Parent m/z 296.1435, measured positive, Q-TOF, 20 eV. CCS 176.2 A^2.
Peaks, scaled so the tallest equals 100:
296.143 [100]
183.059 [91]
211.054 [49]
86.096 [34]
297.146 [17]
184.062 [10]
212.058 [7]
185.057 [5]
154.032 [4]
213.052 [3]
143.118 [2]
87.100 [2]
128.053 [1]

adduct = [M+H]+
formula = C14H21N3O2S
smiles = CC(C)c1ncsc1C(=O)NCC(=O)N1CCCCC1
